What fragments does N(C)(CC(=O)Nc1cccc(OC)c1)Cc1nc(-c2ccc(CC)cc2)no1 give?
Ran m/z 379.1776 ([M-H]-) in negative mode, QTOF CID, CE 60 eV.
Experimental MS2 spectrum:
low abundance (<5%): m/z 80.0269 148.0400
less abundant (5-30%): m/z 134.0245
abundant (>30%): m/z 107.0382 122.0602
Ion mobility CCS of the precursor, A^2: 209.5
